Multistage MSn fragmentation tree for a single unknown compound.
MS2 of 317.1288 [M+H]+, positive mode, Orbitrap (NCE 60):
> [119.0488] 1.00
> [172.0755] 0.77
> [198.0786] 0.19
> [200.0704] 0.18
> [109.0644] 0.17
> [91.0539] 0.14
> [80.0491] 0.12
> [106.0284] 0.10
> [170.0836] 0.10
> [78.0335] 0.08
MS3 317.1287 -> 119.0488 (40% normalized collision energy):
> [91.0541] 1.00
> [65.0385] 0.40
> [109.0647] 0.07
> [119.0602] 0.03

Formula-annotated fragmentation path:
C20H17N2O2+ -(C12H10N2O)-> C8H7O+
1. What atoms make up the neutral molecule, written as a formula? C20H16N2O2
2. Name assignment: N-(4-isonicotinoylphenyl)-3-methylbenzamide
3. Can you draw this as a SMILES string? Cc1cccc(C(=O)Nc2ccc(C(=O)c3ccncc3)cc2)c1
